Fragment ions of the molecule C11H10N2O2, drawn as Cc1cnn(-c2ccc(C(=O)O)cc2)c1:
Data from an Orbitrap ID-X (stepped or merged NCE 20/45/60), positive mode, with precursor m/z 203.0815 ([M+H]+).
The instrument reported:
```text
42.0338/3
56.0494/6
65.0384/16
91.0541/13
95.0490/7
103.0541/3
104.0494/3
115.0542/3
117.0573/17
118.0651/6
130.0651/8
132.0808/5
148.0394/4
157.0761/4
159.0917/12
203.0816/100
```
